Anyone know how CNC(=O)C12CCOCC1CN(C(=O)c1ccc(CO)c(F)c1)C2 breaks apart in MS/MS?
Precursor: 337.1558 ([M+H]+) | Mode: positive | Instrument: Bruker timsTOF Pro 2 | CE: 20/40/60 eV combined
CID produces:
major (above 30% of base peak): 107.0295 [C7H4F+]; 153.0352 [C8H6FO2+]; 167.1184 [C9H15N2O+]; 337.1560 [C17H22FN2O4+]
moderate (5-30%): 97.0452 [C6H6F+]; 125.0402 [C7H6FO+]; 126.0917 [C7H12NO+]; 278.1188 [C15H17FNO3+]
minor (below 5%): 77.0382 [C6H5+]; 81.0133; 138.0917 [C8H12NO+]
CCS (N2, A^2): 179.2
